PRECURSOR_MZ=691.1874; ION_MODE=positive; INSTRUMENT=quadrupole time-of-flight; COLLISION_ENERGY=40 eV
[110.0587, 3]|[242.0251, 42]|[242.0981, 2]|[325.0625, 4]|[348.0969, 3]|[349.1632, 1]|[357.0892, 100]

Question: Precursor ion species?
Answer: [2M+Na]+
Question: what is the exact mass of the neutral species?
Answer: 334.0987
Question: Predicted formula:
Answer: C16H18N2O4S
Question: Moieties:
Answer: carboxylic acid, amide, methoxy, benzene ring, thiazole
Question: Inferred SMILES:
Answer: COCC(C)(NC(=O)c1csc(-c2ccccc2C)n1)C(=O)O
Question: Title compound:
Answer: 3-methoxy-2-methyl-2-{[2-(2-methylphenyl)-1,3-thiazol-4-yl]formamido}propanoic acid
